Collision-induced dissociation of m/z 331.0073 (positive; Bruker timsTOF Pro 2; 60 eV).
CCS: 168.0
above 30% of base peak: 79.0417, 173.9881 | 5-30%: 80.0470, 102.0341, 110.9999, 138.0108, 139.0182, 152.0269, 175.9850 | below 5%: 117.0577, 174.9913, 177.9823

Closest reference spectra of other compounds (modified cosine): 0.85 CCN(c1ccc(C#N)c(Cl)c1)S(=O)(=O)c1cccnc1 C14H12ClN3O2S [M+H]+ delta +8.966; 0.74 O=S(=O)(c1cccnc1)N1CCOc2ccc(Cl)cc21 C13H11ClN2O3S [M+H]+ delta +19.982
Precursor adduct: [M+H]+
Formulas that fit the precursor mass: C13H12Cl2N2O2S (+1.1 ppm), C9H2ClF3N8O (+2.4 ppm), C13H11FO5S2 (-9.6 ppm), C8H10Cl2F2N6S (-9.9 ppm); 114 CHNOPSFCl formulas within 10 ppm
So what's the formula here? C13H12Cl2N2O2S
Proper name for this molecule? N-(2,3-dichlorophenyl)-N-ethylpyridine-3-sulfonamide
Tentative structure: CCN(c1cccc(Cl)c1Cl)S(=O)(=O)c1cccnc1
